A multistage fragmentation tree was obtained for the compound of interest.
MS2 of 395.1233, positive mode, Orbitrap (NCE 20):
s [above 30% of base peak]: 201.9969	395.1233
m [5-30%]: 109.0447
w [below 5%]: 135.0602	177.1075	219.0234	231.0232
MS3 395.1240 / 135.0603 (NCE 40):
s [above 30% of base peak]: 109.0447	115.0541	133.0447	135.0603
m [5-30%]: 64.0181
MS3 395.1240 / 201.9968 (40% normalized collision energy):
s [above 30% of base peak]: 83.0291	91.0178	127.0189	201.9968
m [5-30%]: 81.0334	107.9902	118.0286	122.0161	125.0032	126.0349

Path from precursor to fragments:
C19H21F2N2O3S+, minus C10H13FN2O3S gives C9H8F+
C19H21F2N2O3S+, minus C12H16FN gives C7H5FNO3S+
1. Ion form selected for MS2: [M+H]+
2. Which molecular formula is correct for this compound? C19H20F2N2O3S
3. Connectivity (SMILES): NS(=O)(=O)c1cc(C(=O)N2CCCCC2Cc2ccc(F)cc2)ccc1F
